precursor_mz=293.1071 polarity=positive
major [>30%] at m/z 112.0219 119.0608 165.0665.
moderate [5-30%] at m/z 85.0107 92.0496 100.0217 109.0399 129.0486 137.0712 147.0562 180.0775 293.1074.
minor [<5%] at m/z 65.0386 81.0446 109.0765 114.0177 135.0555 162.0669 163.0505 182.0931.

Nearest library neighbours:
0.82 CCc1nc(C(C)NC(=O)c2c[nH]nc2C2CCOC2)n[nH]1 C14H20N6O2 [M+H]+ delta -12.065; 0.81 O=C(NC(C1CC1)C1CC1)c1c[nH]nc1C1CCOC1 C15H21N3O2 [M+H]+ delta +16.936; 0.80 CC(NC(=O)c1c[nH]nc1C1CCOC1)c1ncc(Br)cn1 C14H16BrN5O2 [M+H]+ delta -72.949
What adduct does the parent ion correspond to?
[M+H]+
Exact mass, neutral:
292.0994
What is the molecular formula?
C13H16N4O2S
Annotate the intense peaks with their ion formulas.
165.0665 C8H9N2O2+; 147.0562 C8H7N2O+; 137.0712 C7H9N2O+; 129.0486 C5H9N2S+; 119.0608 C7H7N2+; 112.0219 C5H6NS+; 100.0217 C4H6NS+; 92.0496 C6H6N+
Candidate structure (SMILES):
Cc1ncsc1CNC(=O)c1c[nH]nc1C1CCOC1
Which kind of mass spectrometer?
Bruker timsTOF Pro 2
CE:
stepped 20/40/60 eV
Collision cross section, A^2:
167.7
